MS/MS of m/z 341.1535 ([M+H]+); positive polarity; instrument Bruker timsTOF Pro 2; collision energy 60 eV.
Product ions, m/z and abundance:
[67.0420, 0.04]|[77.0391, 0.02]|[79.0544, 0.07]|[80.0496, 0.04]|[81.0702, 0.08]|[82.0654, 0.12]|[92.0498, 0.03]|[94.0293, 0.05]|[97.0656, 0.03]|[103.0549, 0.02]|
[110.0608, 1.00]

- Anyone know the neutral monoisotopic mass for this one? 340.1457
- What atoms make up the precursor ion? C16H25N2O4S+
- Can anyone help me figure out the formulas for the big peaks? 110.0608 C6H8NO+, 82.0654 C5H8N+, 81.0702 C6H9+
- Composition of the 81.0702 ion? C6H9+
- Loss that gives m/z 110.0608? C10H17NO3S
- Proposed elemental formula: C16H24N2O4S
- Degree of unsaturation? 6
- Functional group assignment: sulfonamide; pyridine; pyrrolidine
- Top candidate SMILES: c1(C)ccc(OC2CCN(S(=O)(=O)CCC3CCCO3)C2)cn1
